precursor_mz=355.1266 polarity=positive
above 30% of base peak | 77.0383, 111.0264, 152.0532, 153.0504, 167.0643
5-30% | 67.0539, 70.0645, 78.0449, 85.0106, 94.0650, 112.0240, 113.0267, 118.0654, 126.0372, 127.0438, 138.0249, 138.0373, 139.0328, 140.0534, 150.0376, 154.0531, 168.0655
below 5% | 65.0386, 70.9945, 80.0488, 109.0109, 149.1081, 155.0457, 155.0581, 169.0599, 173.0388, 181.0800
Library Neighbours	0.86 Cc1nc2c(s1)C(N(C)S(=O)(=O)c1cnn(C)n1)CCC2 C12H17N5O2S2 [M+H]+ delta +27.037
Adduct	[M+H]+
Neutral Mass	354.1184
Candidate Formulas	C14H22Cl2F2N4 (+1.0 ppm), C9H20Cl2N10O (-1.5 ppm), C15H22N4O2S2 (+2.6 ppm), C14H24ClF5S (-4.0 ppm), C12H23F4O5P (-7.3 ppm); 91 CHNOPSFCl formulas within 10 ppm
Formula	C15H22N4O2S2
Precursor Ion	C15H23N4O2S2+
Fragments	167.0643 C8H11N2S+; 152.0532 C8H10NS+; 111.0264 C6H7S+
Smiles	Cc1nc2c(s1)C(N(C)S(=O)(=O)c1c[nH]c(C(C)C)n1)CCC2
Instrument	Bruker timsTOF Pro 2
Collision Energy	60 eV
Ccs	182.1
